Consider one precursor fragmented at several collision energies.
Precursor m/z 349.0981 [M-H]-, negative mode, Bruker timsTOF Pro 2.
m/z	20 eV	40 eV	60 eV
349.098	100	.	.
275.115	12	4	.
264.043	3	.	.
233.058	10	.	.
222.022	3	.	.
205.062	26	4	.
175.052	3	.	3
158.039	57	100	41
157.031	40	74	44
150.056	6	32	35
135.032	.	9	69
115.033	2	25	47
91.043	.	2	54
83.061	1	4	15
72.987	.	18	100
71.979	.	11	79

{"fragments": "158.039 C5H8N3OS-; 150.056 C8H8NO2-; 91.043 C6H5N-", "formula": "C15H18N4O4S", "smiles": "CCCn1c(O)nnc1SCC(=O)Nc1ccc(C(=O)OC)cc1", "name": "methyl 4-{2-[(5-hydroxy-4-propyl-4H-1,2,4-triazol-3-yl)sulfanyl]acetamido}benzoate"}
